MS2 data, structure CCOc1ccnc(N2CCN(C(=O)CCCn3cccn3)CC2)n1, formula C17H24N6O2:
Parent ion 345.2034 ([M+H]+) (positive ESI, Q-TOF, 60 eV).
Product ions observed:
95.024	10 <C4H3N2O+>
95.061	3 <C5H7N2+>
96.045	6 <C5H6NO+>
109.077	6 <C6H9N2+>
136.087	11 <C7H10N3+>
137.072	3 <C7H9N2O+>
138.067	9 <C6H8N3O+>
164.083	100 <C8H10N3O+>
193.109	2 <C9H13N4O+>
